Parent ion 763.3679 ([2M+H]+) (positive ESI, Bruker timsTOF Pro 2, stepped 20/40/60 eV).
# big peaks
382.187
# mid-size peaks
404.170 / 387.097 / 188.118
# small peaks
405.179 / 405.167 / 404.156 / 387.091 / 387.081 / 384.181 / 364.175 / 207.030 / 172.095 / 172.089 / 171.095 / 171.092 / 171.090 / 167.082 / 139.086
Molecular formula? C20H23N5O3. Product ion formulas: 382.187 C20H24N5O3+, 188.118 C11H14N3+. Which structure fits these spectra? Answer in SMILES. n1cc(CCNC(=O)CN2C(=O)NC(C)(C3CC3)C2=O)cn1-c1ccccc1.
